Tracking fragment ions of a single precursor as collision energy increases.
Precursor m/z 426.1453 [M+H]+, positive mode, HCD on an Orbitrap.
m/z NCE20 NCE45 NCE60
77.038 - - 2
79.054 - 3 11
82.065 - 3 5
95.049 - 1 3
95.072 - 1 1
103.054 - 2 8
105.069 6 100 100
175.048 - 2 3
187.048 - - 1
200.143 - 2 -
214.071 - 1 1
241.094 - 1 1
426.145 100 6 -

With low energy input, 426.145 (C20H23F3N3O2S+) is the prominent product ion; with high energy input, 105.069 (C8H9+) is.
- Fragment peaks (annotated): 105.069 C8H9+, 79.054 C6H7+
- What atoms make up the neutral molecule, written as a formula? C20H22F3N3O2S
- Inferred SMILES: O=S(=O)(CCc1ccccc1)N1CCC2CN(c3ccc(C(F)(F)F)cn3)CC21
- Compound: 2-[1-(2-phenylethanesulfonyl)-octahydropyrrolo[2,3-c]pyrrol-5-yl]-5-(trifluoromethyl)pyridine
